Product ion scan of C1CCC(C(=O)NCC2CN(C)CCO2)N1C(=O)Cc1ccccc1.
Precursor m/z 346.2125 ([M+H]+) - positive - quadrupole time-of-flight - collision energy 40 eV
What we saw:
228.1709 = 53; 188.1080 = 130; 131.1184 = 111; 114.0917 = 56; 91.0542 = 106; 70.0651 = 999
